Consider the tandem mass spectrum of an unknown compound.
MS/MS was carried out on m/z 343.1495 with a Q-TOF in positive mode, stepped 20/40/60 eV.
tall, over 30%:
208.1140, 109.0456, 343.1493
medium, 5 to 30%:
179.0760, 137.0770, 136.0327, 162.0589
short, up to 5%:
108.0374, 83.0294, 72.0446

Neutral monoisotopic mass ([M+H]+): 343.1495 - 1.0073 = 342.1422 Da
Formula: C16H23FN2O3S, +2.6 ppm, RDBE 6 (one of 62 candidates at 10 ppm).
Reading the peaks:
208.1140 C12H15FNO+, loss of C4H9NO2S
162.0589 C6H12NO2S+, loss of C10H12FNO
137.0770 C9H10F+, loss of C7H14N2O3S
136.0327 C8H5FO+, loss of C8H19N2O2S
109.0456 C7H6F+, loss of C9H18N2O3S; fluorobenzyl
Pieces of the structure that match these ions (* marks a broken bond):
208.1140 *CCNC(=O)C(CC)c1ccc(F)cc1
162.0589 *CCN1CCS(=O)(=O)CC1
137.0770 *C(CC)c1ccc(F)cc1
136.0327 *C(=O)C(*)c1ccc(F)cc1
Matched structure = N-[2-(1,1-dioxo-1lambda6-thiomorpholin-4-yl)ethyl]-2-(4-fluorophenyl)butanamide, C16H23FN2O3S, CCC(C(=O)NCCN1CCS(=O)(=O)CC1)c1ccc(F)cc1
